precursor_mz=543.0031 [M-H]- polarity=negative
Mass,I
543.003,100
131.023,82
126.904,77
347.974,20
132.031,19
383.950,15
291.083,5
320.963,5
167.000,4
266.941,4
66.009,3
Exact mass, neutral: 544.0123
Formula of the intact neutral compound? C18H18ClIN6O4
PRECURSOR_FORMULA: C18H17ClIN6O4-
Give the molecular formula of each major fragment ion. 132.031 C5H2N5-; 131.023 C5HN5-; 126.904 I-
How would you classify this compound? Nucleosides, nucleotides, and analogues / Purine nucleosides
Functional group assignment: amide; alcohol; benzene ring; imidazole; pyrimidine; aryl chloride
Annotation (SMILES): CNC(=O)C1OC(n2cnc3c(NCc4cccc(I)c4)nc(Cl)nc32)C(O)C1O
Name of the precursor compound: 2-Cl-IB-Meca
Instrument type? Orbitrap ID-X
CE: stepped or merged NCE 20/45/60
